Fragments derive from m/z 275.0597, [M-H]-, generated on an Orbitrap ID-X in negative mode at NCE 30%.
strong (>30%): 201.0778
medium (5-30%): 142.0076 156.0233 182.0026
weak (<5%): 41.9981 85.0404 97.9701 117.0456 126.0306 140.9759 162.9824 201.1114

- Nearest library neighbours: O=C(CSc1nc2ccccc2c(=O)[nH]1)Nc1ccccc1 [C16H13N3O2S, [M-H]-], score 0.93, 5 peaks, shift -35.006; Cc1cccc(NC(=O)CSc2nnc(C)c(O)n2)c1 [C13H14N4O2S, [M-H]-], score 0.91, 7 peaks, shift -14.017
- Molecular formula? C12H12N4O2S
- State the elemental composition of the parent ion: C12H11N4O2S-
- Structure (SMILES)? Cc1n[nH]c(SCC(=O)Nc2ccccc2)nc1=O
